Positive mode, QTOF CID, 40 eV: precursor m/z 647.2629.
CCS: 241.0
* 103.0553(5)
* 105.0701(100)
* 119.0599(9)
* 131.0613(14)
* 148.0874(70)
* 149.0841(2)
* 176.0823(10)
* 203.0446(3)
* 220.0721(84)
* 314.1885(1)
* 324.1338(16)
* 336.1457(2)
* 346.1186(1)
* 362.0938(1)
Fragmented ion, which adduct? [2M+H]+. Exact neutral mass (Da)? 323.1270. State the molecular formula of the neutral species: C18H17N3O3. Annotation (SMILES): CC(NC(=O)Cn1c(-c2ccccc2)noc1=O)c1ccccc1.
